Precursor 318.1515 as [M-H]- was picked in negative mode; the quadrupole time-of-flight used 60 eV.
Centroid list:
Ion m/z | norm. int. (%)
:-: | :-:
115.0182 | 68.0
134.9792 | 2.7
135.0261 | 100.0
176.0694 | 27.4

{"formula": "C18H22FNO3", "smiles": "o1c(C(=O)NCC2(CCO)CCCCC2)cc2cc(F)ccc12", "name": "5-fluoro-N-{[1-(2-hydroxyethyl)cyclohexyl]methyl}-1-benzofuran-2-carboxamide"}
